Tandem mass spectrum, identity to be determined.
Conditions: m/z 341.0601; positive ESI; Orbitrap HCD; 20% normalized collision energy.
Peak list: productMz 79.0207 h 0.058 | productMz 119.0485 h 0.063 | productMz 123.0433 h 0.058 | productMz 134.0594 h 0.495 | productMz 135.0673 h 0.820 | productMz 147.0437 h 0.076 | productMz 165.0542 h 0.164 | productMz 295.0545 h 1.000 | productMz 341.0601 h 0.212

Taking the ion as [M+H]+, the neutral mass is 341.0601 - 1.0073 = 340.0528 Da.
Taking C14H13FN2O5S from the 61 candidates at 5 ppm (-0.3 ppm error, RDBE 9).
Annotated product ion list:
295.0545 C13H12FN2O3S+, loss of formic acid (or H2O + CO) (CH2O2)
165.0542 C9H9O3+, loss of C5H5FN2O2S
147.0437 C9H7O2+, loss of C5H7FN2O3S
135.0673 C8H9NO+, loss of C6H5FNO4S
134.0594 C8H8NO+, loss of C6H6FNO4S
119.0485 C8H7O+, loss of C6H7FN2O4S
Candidate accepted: O=C(O)C(Cc1ccc(O)cc1)NS(=O)(=O)c1cncc(F)c1, C14H13FN2O5S.
